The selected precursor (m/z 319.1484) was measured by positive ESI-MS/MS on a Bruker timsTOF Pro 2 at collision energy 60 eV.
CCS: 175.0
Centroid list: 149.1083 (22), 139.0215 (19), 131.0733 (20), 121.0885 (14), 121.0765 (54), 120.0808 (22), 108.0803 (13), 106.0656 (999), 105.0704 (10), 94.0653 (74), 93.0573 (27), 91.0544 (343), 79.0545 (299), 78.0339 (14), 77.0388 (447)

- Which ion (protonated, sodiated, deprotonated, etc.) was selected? [M+H]+
- Molecular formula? C17H22N2O2S
- Name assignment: [1-(4-methylbenzenesulfonyl)propan-2-yl][(5-methylpyridin-2-yl)methyl]amine
- Structure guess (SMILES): Cc1ccc(S(=O)(=O)CC(C)NCc2ccc(C)cn2)cc1
